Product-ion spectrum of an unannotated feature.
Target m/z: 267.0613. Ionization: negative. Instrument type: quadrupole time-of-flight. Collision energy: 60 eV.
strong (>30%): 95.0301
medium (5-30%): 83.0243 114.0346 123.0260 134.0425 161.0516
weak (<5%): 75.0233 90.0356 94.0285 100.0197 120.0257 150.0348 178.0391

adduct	[M-H]-
neutral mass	268.0682
fragments	134.0425 C8H5FN-; 123.0260 C7H4FO-; 114.0346 C8H4N-; 95.0301 C6H4F-; 83.0243 C3H3N2O-
formula	C12H13FN2O2S
groups	amide, thioether, benzene ring, aryl fluoride
smiles	C1SCC1NC(=O)CNC(=O)c1ccc(F)cc1
